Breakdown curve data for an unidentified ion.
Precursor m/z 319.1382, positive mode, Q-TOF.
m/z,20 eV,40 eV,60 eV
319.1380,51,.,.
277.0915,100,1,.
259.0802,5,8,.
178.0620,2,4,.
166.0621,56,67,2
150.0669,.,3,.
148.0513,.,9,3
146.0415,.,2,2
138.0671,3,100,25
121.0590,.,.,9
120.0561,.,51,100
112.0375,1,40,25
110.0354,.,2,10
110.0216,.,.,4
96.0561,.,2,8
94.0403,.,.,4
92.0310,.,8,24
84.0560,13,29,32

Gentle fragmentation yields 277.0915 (C10H12F3N4O2+) as the main ion, while stronger fragmentation makes 120.0561 (C6H6N3+) the main ion.
Adduct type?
[M+H]+
Peak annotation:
277.0915 C10H12F3N4O2+, 166.0621 C7H8N3O2+, 120.0561 C6H6N3+, 112.0375 C3H5F3N+, 92.0310 C3H4F2N+, 84.0560 C3H6N3+
Molecular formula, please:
C13H17F3N4O2
Give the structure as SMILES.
CC(C)n1nccc1NC(=O)C1CC(=O)N(CC(F)(F)F)C1
Name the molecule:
5-oxo-N-[1-(propan-2-yl)-1H-pyrazol-5-yl]-1-(2,2,2-trifluoroethyl)pyrrolidine-3-carboxamide
